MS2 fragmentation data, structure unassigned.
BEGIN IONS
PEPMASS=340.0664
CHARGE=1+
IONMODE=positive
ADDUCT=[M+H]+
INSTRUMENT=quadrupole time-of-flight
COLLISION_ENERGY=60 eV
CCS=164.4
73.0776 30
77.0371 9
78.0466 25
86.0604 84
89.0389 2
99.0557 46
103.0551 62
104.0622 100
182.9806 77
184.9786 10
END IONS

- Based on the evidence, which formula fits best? C14H18BrN3O2
- Output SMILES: Cc1ccc(Br)c(CNC(=O)N2CCNC(=O)CC2)c1
